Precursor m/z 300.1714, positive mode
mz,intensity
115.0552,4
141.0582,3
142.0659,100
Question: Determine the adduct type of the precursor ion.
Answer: [M+H]+
Question: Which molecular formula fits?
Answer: C17H21N3O2
Question: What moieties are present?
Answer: amide; methoxy; tertiary amine; benzene ring; pyridine; piperazine
Question: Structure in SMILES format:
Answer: COCC(=O)N1CCN(Cc2cccc3cccnc23)CC1
Question: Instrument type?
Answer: Bruker timsTOF Pro 2
Question: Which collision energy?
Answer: 40 eV
Question: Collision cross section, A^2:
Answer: 170.6
